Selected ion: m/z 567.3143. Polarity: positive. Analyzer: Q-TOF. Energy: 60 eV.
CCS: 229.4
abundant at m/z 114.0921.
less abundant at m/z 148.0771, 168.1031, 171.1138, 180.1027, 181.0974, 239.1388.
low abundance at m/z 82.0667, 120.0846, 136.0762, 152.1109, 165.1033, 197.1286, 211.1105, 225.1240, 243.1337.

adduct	[2M+H]+
neutral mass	283.1532
formula	C13H21N3O4
precursor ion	C26H43N6O8+
fragments	180.1027 C10H14NO2+; 168.1031 C9H14NO2+; 114.0921 C6H12NO+
name	1-(1-acetylazetidine-3-carbonyl)-2-(methoxymethyl)pyrrolidine-2-carboxamide
smiles	COCC1(C(N)=O)CCCN1C(=O)C1CN(C(C)=O)C1
